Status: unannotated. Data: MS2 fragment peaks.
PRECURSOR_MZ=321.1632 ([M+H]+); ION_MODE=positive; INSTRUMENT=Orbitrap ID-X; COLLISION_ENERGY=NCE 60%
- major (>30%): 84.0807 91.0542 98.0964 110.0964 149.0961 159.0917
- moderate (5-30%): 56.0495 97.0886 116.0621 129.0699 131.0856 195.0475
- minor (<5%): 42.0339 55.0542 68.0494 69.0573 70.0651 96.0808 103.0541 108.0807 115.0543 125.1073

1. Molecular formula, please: C17H24N2O2S
2. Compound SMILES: C1CCCc2ccc(S(=O)(=O)N3CC(N4CCCC4)C3)cc21
